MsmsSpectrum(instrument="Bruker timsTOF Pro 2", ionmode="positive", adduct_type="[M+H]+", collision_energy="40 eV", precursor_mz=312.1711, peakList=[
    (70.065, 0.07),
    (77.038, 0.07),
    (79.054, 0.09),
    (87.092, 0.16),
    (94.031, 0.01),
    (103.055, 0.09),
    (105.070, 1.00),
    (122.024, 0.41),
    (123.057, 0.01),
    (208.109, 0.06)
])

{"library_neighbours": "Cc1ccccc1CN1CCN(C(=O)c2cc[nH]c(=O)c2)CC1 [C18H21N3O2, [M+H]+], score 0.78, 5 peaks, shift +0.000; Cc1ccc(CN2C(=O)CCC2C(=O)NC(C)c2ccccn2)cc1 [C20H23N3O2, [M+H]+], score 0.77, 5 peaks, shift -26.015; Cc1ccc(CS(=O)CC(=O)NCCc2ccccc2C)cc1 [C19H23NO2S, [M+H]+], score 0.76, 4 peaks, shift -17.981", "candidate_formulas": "C18H21N3O2 (+1.4 ppm), C15H22FN3O3 (-2.2 ppm), C12H23F2N3O4 (-5.9 ppm), C11H26FN5S2 (+7.9 ppm); 25 CHNOPSFCl formulas within 10 ppm", "formula": "C18H21N3O2", "precursor_ion": "C18H22N3O2+", "fragments": "208.109 C10H14N3O2+; 122.024 C6H4NO2+; 105.070 C8H9+; 103.055 C8H7+; 87.092 C4H11N2+; 79.054 C6H7+; 77.038 C6H5+; 70.065 C4H8N+", "diagnostic_ions": "77.038 = phenyl, 70.065 = pyrrolinium (proline/pyrrolidine immonium)", "smiles": "CC(c1ccccc1)N1CCC(NC(=O)c2ccc(O)nc2)C1", "name": "6-hydroxy-N-[1-(1-phenylethyl)pyrrolidin-3-yl]pyridine-3-carboxamide"}
